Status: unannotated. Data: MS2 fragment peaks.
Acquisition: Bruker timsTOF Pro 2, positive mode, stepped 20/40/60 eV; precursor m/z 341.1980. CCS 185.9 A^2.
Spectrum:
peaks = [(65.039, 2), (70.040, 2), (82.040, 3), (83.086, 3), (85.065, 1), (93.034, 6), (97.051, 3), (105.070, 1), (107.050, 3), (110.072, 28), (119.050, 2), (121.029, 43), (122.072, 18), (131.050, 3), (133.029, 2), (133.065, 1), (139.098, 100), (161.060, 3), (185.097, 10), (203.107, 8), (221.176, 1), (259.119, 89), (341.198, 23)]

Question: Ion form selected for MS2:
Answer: [M+H]+
Question: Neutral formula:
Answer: C19H24N4O2
Question: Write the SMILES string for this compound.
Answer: O=C(NCc1nncn1C1CC1)c1ccccc1OC1CCCCC1
